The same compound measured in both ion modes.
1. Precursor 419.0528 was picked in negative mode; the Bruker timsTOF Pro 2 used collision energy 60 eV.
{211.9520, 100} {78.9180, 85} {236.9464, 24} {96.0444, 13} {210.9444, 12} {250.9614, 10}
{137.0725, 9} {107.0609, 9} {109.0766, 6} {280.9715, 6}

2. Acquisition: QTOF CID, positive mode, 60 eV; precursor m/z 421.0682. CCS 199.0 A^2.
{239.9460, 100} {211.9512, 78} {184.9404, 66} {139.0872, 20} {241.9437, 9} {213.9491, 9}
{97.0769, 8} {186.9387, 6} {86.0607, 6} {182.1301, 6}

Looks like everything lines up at 420.0601 from 419.0528 as [M-H]-; 420.0609 from 421.0682 as [M+H]+ neutral.
Give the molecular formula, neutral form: C18H18BrFN4O2
Main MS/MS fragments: from the [M+H]+ precursor, 239.9460 C9H4BrFNO+; 211.9512 C8H4BrFN+; 139.0872 C7H11N2O+; 97.0769 C5H9N2+; 86.0607 C4H8NO+
Any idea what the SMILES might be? Cc1n[nH]c(C)c1C1COCCN1C(=O)c1cc2c(F)cc(Br)cc2[nH]1
Known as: 6-bromo-2-[3-(3,5-dimethyl-1H-pyrazol-4-yl)morpholine-4-carbonyl]-4-fluoro-1H-indole
